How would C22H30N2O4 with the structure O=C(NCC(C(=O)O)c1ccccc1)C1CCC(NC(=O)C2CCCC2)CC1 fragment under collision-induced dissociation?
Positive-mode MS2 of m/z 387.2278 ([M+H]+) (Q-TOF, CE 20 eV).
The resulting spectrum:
| m/z | rel. int. |
|---|---|
| 126.092 | 372 |
| 149.060 | 24 |
| 166.087 | 103 |
| 221.165 | 26 |
| 222.149 | 150 |
| 244.133 | 64 |
| 256.133 | 30 |
| 273.160 | 580 |
| 274.156 | 193 |
| 291.170 | 177 |
| 369.217 | 296 |
| 387.228 | 999 |
CCS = 195.8
